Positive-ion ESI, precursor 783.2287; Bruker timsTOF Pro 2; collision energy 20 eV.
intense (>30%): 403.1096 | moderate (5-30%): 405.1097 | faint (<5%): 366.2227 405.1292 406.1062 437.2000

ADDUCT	[2M+Na]+
NEUTRAL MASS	380.1206
FORMULA	C18H21FN2O4S
PRECURSOR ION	C36H42F2N4NaO8S2+
FRAGMENTS	403.1096 C18H21FN2NaO4S+
